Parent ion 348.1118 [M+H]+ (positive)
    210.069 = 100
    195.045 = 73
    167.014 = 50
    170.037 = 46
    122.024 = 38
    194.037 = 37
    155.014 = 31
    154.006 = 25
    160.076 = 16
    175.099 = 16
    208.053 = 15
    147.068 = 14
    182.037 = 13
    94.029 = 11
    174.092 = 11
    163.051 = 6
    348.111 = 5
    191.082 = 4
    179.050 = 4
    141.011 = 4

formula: C17H18ClN3O3
groups: amide, methoxy, aniline nitrogen, benzene ring, pyridine, pyrrolidine, aryl chloride
smiles: COc1ccc(Cl)cc1N1CCC(NC(=O)c2cc[nH]c(=O)c2)C1
name: N-[1-(5-chloro-2-methoxyphenyl)pyrrolidin-3-yl]-2-oxo-1,2-dihydropyridine-4-carboxamide
instrument: Bruker timsTOF Pro 2
collision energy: 40 eV
ccs: 184.8
